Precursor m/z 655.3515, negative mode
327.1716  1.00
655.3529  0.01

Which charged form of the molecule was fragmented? [2M-H]-
So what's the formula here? C19H24N2O3
What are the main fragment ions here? 327.1716 C19H23N2O3-
Q: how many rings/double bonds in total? 9
Instrument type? Bruker timsTOF Pro 2
Which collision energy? 20 eV
CCS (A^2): 251.9
